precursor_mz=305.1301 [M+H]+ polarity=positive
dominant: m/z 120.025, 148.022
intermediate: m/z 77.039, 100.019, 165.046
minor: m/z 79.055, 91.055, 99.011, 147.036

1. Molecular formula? C16H17FN2O3
2. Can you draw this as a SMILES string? N#Cc1c(F)cccc1C(=O)NC1CC(O)C12CCOCC2
3. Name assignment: 2-cyano-3-fluoro-N-[(1R,3R)-3-hydroxy-7-oxaspiro[3.5]nonan-1-yl]benzamide
4. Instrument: Bruker timsTOF Pro 2
5. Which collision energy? 60 eV
6. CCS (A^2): 162.9
